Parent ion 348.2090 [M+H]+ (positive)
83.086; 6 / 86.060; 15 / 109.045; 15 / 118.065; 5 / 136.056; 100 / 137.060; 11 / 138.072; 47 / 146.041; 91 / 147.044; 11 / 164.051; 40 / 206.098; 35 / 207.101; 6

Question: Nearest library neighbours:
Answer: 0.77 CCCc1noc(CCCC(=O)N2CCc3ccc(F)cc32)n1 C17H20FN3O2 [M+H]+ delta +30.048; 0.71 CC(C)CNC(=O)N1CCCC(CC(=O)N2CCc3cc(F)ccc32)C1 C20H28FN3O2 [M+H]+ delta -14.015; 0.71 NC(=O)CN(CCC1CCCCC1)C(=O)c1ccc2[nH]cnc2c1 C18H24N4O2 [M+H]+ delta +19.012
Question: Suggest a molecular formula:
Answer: C19H26FN3O2
Question: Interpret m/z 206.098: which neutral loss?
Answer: C7H14N2O
Question: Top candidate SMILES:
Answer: O=C(NCCCC(=O)N1CCc2cc(F)ccc21)NC1CCCCC1
Question: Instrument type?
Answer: Bruker timsTOF Pro 2
Question: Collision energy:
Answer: 60 eV
Question: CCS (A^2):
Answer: 191.9
